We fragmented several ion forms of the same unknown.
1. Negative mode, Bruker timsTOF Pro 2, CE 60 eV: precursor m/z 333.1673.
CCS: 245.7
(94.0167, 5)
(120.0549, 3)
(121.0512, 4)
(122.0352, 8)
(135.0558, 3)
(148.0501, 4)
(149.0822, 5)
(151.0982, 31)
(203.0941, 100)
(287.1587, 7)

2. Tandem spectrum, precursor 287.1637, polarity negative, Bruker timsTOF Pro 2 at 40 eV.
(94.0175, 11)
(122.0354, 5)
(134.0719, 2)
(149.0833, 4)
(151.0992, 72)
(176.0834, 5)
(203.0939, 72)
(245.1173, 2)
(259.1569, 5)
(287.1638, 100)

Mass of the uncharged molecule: 288.1691 from 333.1673 as [M+HCOO]-, 288.1710 from 287.1637 as [M-H]-.
{"formula": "C14H20N6O", "fragments": "from the [M+HCOO]- precursor, 203.0941 C10H11N4O-; 151.0982 C7H11N4-; 149.0822 C7H9N4-; 148.0501 C7H6N3O-; 122.0352 C5H4N3O-", "smiles": "CC(C)n1cnnc1C1CCN(C(=O)c2cn[nH]c2)CC1", "name": "4-[4-(propan-2-yl)-4H-1,2,4-triazol-3-yl]-1-(1H-pyrazole-4-carbonyl)piperidine"}
